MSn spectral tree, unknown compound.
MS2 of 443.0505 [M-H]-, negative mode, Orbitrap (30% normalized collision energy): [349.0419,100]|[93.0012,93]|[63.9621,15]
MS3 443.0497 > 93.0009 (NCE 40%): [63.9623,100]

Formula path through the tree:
C18H20ClN2O5S2- -(C16H15ClN2O3S)-> C2H5O2S-
Q: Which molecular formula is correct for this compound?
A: C18H21ClN2O5S2
Q: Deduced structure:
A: c1(OC)ccc(Cl)cc1S(=O)(=O)Nc1ccc2c(c1)CCCN2S(=O)(=O)CC
